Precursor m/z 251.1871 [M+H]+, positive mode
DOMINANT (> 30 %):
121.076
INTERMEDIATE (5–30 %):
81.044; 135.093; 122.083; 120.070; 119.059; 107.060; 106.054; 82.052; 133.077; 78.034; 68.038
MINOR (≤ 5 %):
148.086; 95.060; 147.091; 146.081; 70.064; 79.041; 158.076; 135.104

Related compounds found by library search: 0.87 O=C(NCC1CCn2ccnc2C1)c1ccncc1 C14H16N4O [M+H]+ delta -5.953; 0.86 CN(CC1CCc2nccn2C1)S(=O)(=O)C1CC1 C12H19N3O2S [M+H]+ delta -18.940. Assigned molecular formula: C13H22N4O. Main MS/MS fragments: 135.093 C8H11N2+, 121.076 C7H9N2+, 120.070 C7H8N2+, 119.059 C7H7N2+, 81.044 C4H5N2+. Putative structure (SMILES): CN(C)CC(=O)N(C)CC1CCn2ccnc2C1. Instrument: Bruker timsTOF Pro 2. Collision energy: 60 eV. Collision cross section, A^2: 154.7.
